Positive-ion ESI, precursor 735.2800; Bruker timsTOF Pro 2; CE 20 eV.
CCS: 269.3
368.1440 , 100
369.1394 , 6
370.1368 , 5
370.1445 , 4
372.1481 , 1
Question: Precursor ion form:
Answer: [2M+H]+
Question: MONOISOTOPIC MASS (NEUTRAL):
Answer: 367.1354
Question: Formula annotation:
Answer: C20H21N3O2S
Question: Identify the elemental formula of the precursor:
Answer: C40H43N6O4S2+
